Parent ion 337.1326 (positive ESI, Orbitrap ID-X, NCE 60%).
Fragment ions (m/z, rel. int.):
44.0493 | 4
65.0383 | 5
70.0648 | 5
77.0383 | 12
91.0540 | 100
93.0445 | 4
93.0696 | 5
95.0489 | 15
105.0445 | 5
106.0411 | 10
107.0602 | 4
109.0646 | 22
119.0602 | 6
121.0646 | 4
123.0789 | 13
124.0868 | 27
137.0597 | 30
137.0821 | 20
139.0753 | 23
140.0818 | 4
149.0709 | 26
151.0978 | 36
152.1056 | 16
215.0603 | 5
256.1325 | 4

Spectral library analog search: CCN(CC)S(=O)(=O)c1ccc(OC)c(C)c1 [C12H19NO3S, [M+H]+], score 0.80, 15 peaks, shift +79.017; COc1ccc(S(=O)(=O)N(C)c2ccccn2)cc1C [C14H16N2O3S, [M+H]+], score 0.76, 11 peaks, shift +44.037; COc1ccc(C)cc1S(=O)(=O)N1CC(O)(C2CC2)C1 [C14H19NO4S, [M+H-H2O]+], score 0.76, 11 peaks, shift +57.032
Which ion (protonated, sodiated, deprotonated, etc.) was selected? [M+H]+
Which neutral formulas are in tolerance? C15H20N4O3S (-0.9 ppm), C13H14F2N8O (-1.6 ppm), C10H21ClN8OS (+1.7 ppm), C12H18F2N4O5 (+2.4 ppm), C10H23F3N4OS2 (-3.6 ppm); 30 CHNOPSFCl formulas within 5 ppm
Formula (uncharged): C15H20N4O3S
Fragmentation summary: 152.1056 C7H12N4+; 151.0978 C7H11N4+; 137.0821 C6H9N4+; 124.0868 C6H10N3+; 123.0789 C6H9N3+; 109.0646 C7H9O+; 91.0540 C7H7+; 77.0383 C6H5+
Identify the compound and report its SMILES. COc1ccc(S(=O)(=O)NCc2nccc(N(C)C)n2)cc1C
